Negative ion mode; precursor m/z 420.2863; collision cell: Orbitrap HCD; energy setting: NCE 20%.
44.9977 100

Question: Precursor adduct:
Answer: [M+HCOO]-
Question: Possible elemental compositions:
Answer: C17H38ClN7 (+1.0 ppm), C22H37N3O2 (-1.3 ppm), C15H34FN9O (+2.8 ppm), C15H37N9S (-3.1 ppm), C19H38FN3O3 (-4.3 ppm)
Question: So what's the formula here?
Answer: C22H37N3O2
Question: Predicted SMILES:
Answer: O=C(NC1CCN(C2CCCCC2)CC1)NC1C2CCOC2C12CCCC2
